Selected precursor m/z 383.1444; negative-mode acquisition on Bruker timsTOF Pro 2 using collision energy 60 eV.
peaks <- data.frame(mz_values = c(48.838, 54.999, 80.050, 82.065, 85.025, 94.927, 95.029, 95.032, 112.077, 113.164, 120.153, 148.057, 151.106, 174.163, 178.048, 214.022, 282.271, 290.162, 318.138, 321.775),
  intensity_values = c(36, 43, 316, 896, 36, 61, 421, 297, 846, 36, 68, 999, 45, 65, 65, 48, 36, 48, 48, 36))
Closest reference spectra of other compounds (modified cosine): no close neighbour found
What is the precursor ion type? [M+HCOO]-
Neutral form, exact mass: 338.1464
Which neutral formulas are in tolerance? C17H23FN2O2S (-0.7 ppm), C15H28FO3PS (-5.6 ppm), C22H23ClO (+7.3 ppm), C13H27N2O4PS (+9.7 ppm); 54 CHNOPSFCl formulas within 10 ppm
What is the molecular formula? C17H23FN2O2S
Fragment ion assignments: 148.057 C9H7FN-, 112.077 C6H10NO-, 82.065 C5H8N-
Structure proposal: CSC1(CNC(=O)NC2CCc3ccc(F)cc32)CCOCC1
Compound: 3-(6-fluoro-2,3-dihydro-1H-inden-1-yl)-1-{[4-(methylsulfanyl)oxan-4-yl]methyl}urea
